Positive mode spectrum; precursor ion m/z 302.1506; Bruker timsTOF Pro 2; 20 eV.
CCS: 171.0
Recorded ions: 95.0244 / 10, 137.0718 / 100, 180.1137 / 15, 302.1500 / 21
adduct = [M+H]+
formula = C16H19N3O3
smiles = CC(C)n1cc(C(=O)N2CCOc3cc(O)ccc3C2)cn1
name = 4-[1-(propan-2-yl)-1H-pyrazole-4-carbonyl]-2,3,4,5-tetrahydro-1,4-benzoxazepin-8-ol
